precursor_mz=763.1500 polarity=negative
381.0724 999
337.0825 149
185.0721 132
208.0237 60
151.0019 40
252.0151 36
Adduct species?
[2M-H]-
Candidate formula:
C20H15FN2O3S
2D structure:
O=C(NC(Cc1c[nH]c2ccccc12)C(=O)O)c1cc2cc(F)ccc2s1
Instrument:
Bruker timsTOF Pro 2
Which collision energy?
40 eV
Collision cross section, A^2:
263.7
